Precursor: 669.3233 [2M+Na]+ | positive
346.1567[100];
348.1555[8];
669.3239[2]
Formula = C16H25N3O2S
Instrument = Bruker timsTOF Pro 2
Collision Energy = 20 eV
Ccs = 259.6
